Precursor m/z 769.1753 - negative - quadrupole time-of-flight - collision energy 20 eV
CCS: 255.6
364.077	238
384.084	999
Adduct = [2M-H]-
Formula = C16H17F2N3O4S
Fragments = 384.084 C16H16F2N3O4S-
